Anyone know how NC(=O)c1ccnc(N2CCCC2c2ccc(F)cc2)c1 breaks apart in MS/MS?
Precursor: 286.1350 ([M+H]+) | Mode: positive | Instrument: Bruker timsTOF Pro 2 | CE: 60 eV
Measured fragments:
m/z 83.030  12 / 109.045  100 "C7H6F+" / 121.042  10 "C6H5N2O+" / 127.055  7 "C10H7+" / 128.063  12 / 133.045  17 "C9H6F+" / 134.053  16 "C9H7F+" / 146.054  5 "C10H7F+".
Collision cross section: 166.5
